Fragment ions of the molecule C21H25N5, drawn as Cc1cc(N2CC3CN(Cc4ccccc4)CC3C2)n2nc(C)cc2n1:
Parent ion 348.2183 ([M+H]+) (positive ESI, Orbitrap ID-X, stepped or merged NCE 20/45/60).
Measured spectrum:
High, over 30%: 348.2187 [C21H26N5+] 148.0867 [C8H10N3+] 91.0539 [C7H7+]
Mid, 5 to 30%: 215.1293 [C12H15N4+] 120.0806 [C8H10N+] 181.0652 201.1387 [C13H17N2+]
Low, up to 5%: 121.0756 [C7H9N2+] 175.0977 [C9H11N4+] 134.0963 [C9H12N+] 44.0494 [C2H6N+] 81.0697 [C6H9+] 158.0965 [C11H12N+] 213.1132 [C12H13N4+] 96.0805 [C6H10N+] 125.0704
